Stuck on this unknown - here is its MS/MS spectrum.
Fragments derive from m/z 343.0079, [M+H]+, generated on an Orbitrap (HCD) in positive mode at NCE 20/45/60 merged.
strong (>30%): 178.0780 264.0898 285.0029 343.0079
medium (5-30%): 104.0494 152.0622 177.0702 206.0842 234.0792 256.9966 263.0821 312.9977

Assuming [M+H]+, what neutral mass results? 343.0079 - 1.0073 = 342.0006 Da.
Elemental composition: C16H11BrN2O2, +0.7 ppm, RDBE 12.
Going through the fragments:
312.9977 C15H10BrN2O+, loss of formaldehyde (CH2O)
285.0029 C14H10BrN2+, loss of C2H2O2
264.0898 C16H12N2O2+, loss of a bromine radical (Br)
263.0821 C16H11N2O2+, loss of hydrogen bromide (BrH)
234.0792 C15H10N2O+, loss of CH2BrO
206.0842 C14H10N2+, loss of C2H2BrO2
Observed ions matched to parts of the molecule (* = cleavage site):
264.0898 *c1cccc(-c2cc(-c3ccc4c(c3)OCO4)[nH]n2)c1
263.0821 *c1cccc(-c2cc(-c3ccc4c(c3)OCO4)[nH]n2)c1
How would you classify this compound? Organoheterocyclic compounds > Azoles > Pyrazoles
Compound: Brc1cccc(-c2cc(-c3ccc4c(c3)OCO4)[nH]n2)c1; Formula: C16H11BrN2O2
